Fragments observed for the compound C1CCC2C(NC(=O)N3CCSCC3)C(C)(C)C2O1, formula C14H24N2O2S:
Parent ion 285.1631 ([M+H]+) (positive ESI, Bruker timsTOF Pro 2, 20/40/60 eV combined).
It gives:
Tall (above 30% of base peak): 104.0535 [C4H10NS+], 285.1639 [C14H25N2O2S+]. Medium (5-30%): 76.0224 [C2H6NS+], 130.0332 [C5H8NOS+], 139.1126 [C9H15O+]. Short (below 5%): 93.0706 [C7H9+], 97.0659 [C6H9O+].
CCS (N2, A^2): 165.8
